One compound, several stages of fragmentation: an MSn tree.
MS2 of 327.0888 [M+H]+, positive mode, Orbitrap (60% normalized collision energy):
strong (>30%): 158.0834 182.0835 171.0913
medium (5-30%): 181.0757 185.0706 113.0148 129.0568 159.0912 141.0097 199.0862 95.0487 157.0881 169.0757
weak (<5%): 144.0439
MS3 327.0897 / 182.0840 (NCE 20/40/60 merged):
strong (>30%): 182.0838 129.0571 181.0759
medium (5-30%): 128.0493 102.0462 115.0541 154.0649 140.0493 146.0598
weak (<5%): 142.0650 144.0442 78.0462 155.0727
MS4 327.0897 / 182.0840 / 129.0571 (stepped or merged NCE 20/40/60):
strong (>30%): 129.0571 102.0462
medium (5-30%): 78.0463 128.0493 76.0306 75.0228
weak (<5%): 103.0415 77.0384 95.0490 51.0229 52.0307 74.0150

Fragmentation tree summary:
C18H16ClN2O2+, minus C6H6ClO2 gives C12H10N2+, minus C3H3N gives C9H7N+
Q: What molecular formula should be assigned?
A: C18H15ClN2O2
Q: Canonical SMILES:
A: Cc1ccc2cccc(NC(=O)COc3ccccc3Cl)c2n1
